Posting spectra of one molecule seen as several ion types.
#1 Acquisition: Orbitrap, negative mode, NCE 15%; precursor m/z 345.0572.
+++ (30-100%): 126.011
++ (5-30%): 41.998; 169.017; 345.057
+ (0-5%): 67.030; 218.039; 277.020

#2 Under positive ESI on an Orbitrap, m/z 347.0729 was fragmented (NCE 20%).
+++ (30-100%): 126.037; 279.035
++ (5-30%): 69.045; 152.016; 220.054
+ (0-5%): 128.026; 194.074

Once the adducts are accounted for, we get 346.0645 from 345.0572 as [M-H]-; 346.0656 from 347.0729 as [M+H]+.
formula: C16H15ClN4OS
fragments: from the [M-H]- precursor, 41.998 CNO-
smiles: c1ccnn1C(CNC(=O)Nc1ccccc1Cl)c1ccsc1
